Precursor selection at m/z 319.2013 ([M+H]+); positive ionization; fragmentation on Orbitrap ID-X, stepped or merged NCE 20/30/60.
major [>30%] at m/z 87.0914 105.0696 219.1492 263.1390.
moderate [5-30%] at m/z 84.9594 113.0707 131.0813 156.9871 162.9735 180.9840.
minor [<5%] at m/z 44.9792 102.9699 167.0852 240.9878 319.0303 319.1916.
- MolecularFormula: C18H26N2O3
- Which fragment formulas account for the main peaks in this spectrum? 263.1390 C14H19N2O3+; 219.1492 C13H19N2O+; 131.0813 C5H11N2O2+; 113.0707 C5H9N2O+; 105.0696 C8H9+; 87.0914 C4H11N2+
- What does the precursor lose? C4H8 (butene) to 263.1390; C5H8O2 (a Boc group, as isobutene + CO2) to 219.1492
- Structure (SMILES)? CC(C(=O)N1CCN(C(=O)OC(C)(C)C)CC1)c1ccccc1
- Best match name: tert-butyl 4-(2-phenylpropanoyl)piperazine-1-carboxylate
